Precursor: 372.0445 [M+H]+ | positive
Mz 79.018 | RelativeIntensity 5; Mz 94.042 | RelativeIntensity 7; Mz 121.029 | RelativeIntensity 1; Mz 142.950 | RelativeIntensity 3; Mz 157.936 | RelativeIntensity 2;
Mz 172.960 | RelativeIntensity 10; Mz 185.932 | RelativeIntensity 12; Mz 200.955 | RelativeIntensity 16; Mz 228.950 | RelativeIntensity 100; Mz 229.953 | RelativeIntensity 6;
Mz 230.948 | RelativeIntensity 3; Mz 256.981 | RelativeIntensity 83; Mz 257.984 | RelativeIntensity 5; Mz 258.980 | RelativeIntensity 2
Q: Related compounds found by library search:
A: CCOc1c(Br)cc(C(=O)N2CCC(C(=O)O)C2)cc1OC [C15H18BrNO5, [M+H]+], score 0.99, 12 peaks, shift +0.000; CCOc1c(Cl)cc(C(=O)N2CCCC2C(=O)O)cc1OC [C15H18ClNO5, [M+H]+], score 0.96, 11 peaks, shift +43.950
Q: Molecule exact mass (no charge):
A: 371.0368
Q: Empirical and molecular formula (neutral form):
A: C15H18BrNO5
Q: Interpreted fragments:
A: 256.981 C10H10BrO3+, 228.950 C8H6BrO3+, 200.955 C7H6BrO2+, 172.960 C6H6BrO+, 79.018 C5H3O+
Q: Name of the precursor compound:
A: 2-[1-(3-bromo-4-ethoxy-5-methoxyphenyl)-N-cyclopropylformamido]acetic acid
Q: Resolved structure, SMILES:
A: CCOc1c(Br)cc(C(=O)N(CC(=O)O)C2CC2)cc1OC
Q: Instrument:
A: Bruker timsTOF Pro 2
Q: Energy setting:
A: 20/40/60 eV combined
Q: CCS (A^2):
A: 244.2
